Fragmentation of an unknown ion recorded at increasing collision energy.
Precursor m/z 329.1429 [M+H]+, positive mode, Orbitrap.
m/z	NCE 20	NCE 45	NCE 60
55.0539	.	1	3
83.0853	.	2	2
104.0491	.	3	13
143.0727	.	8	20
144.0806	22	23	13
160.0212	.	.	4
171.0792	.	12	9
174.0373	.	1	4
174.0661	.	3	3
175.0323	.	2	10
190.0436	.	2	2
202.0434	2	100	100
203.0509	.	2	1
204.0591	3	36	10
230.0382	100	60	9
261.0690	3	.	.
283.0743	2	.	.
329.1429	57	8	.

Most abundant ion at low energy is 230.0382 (C11H8N3OS+); at high energy it is 202.0434 (C10H8N3S+).
Fragments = 230.0382 C11H8N3OS+, 204.0591 C10H10N3S+, 202.0434 C10H8N3S+
Formula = C17H20N4OS
Smiles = O=C(CSc1ccc(-c2ccncc2)nn1)NC1CCCCC1
